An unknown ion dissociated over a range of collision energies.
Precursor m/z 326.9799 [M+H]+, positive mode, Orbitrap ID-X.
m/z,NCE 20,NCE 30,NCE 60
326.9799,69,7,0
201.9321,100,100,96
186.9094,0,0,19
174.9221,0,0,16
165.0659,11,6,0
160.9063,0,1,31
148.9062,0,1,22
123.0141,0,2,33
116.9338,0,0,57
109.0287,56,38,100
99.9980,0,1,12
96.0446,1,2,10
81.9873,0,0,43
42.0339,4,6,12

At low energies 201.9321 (C6H5BrNS+) dominates the spectrum; 109.0287 (C6H5O2+) does so at high energies.
Formula	C12H11BrN2O2S
Smiles	CC(=NNC(=O)c1ccoc1C)c1ccc(Br)s1
